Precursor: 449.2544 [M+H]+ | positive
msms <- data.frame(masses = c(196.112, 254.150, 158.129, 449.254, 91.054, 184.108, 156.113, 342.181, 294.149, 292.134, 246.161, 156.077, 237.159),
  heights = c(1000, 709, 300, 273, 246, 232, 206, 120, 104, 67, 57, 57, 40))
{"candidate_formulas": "C24H34F2N4S (-0.2 ppm), C26H40O2S2 (+0.3 ppm), C26H32N4O3 (-0.7 ppm), C21H35F3N4OS (-2.8 ppm), C24H31F3N4O (+4.7 ppm); 55 CHNOPSFCl formulas within 5 ppm", "formula": "C26H32N4O3", "precursor_ion": "C26H33N4O3+", "fragments": "254.150 C12H20N3O3+, 196.112 C14H14N+, 184.108 C8H14N3O2+, 158.129 C7H16N3O+, 91.054 C7H7+", "diagnostic_ions": "91.054 = benzyl/tropylium", "smiles": "NC(=O)CN1CCCN(C(=O)C2CCC(=O)N(Cc3ccccc3)C2c2ccccc2)CC1", "instrument": "Orbitrap ID-X", "collision_energy": "20% (normalized)"}
